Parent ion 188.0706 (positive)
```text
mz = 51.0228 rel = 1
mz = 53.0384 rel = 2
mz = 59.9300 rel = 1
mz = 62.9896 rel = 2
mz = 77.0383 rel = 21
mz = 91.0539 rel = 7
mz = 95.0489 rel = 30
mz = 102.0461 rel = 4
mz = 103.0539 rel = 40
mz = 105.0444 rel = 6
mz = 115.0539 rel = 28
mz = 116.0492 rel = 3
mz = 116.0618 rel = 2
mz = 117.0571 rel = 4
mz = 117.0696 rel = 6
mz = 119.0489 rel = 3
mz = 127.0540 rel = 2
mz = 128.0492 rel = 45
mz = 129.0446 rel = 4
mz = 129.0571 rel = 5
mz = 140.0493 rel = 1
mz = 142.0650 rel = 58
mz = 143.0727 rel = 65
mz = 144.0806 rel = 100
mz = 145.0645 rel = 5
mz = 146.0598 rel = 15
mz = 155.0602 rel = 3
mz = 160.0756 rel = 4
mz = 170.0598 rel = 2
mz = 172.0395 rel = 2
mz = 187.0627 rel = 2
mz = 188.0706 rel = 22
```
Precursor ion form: [M+H]+. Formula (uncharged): C11H9NO2. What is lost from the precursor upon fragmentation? CO2 (carbon dioxide) to 144.0806; CH2O2 (formic acid (or H2O + CO)) to 142.0650. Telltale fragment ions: 77.0383 = phenyl. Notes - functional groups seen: carboxylic acid; benzene ring; pyridine. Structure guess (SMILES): c1(C(=O)O)ccc2nc(C)ccc2c1. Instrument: Orbitrap ID-X. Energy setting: 60% (normalized).
